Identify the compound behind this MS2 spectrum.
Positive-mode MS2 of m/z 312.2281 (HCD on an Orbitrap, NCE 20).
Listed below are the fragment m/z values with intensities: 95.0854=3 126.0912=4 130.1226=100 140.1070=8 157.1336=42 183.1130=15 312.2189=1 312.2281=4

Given [M+H]+, one obtains M = 312.2281 - 1.0073 = 311.2208 Da.
Accurate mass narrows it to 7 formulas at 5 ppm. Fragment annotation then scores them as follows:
C16H29N3O3 -0.2 ppm, 100%
C9H29N9OS -2.4 ppm, 91%
C11H30ClN7O +2.5 ppm, 58%
C10H30N7O2P +3.1 ppm, 82%
C9H26FN9O2 +4.7 ppm, 82%
Best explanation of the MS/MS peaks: C16H29N3O3 (-0.2 ppm, RDBE 4).
Annotated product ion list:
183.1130 C9H15N2O2+, loss of C7H15NO
157.1336 C8H17N2O+, loss of C8H13NO2
140.1070 C8H14NO+, loss of C8H16N2O2
130.1226 C7H16NO+, loss of C9H14N2O2
126.0912 C7H12NO+, loss of C9H18N2O2
Which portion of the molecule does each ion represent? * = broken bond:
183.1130 *C(=O)NC1CCC(C(=O)NC)CC1
157.1336 *NC1CCC(C(=O)NC)CC1
140.1070 *C1CCC(C(=O)NC)CC1
130.1226 *NC1CCCCC1CO
In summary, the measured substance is CNC(=O)C1CCC(NC(=O)NC2CCCCC2CO)CC1, of composition C16H29N3O3.
